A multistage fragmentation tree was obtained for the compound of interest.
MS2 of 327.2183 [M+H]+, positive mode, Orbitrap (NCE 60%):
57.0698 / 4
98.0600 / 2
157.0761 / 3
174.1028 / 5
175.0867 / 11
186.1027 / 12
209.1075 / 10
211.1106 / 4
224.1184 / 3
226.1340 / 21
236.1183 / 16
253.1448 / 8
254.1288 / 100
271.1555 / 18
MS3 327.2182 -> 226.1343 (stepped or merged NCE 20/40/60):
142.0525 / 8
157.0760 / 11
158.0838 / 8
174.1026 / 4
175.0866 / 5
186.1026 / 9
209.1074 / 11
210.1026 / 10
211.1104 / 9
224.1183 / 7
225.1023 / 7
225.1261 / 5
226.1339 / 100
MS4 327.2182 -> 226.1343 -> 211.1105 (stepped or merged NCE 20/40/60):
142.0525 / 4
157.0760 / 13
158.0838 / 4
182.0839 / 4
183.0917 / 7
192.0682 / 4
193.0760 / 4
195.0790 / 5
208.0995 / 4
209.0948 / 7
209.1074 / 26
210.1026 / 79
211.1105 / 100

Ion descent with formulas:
C19H27N4O+ -(C5H11NO)-> C14H16N3+ -(CH3)-> C13H13N3+
{"formula": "C19H26N4O", "name": "N-tert-butyl-1-(5,7-dimethyl-1,8-naphthyridin-2-yl)pyrrolidine-3-carboxamide", "smiles": "Cc1cc(C)c2ccc(N3CCC(C(=O)NC(C)(C)C)C3)nc2n1"}
